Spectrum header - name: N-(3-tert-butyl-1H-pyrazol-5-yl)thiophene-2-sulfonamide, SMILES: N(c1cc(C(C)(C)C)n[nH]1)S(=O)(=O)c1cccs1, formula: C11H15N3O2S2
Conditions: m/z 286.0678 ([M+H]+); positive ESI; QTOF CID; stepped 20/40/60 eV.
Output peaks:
dominant, over 30%: [124.088 [C6H10N3+], 138.103 [C7H12N3+], 286.069 [C11H16N3O2S2+]]
intermediate, 5 to 30%: [94.066 [C6H8N+], 108.081 [C7H10N+], 220.091, 222.107]
minor, up to 5%: [230.006 [C7H8N3O2S2+]]
Ion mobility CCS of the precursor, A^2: 166.0
